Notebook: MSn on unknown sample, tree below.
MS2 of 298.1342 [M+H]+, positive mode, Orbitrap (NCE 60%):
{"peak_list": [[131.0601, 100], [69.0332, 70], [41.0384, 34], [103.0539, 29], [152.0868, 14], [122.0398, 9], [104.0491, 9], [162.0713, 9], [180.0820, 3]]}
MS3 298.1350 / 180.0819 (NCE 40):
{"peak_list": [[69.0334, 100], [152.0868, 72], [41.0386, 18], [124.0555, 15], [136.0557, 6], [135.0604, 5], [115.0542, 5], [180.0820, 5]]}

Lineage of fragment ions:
C17H17FN3O+, minus C7H6N2 gives C10H11FNO+
What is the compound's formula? C17H16FN3O. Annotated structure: CC(Cn1ncc2ccccc21)C(=O)Nc1ccc(F)cc1.
